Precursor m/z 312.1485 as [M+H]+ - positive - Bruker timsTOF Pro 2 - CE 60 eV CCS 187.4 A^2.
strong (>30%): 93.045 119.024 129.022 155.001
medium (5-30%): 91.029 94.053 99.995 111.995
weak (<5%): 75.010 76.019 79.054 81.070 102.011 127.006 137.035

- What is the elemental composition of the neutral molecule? C15H22ClN3O2
- 2D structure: COC1CCC(CCNC(=O)Nc2cncc(Cl)c2)CC1
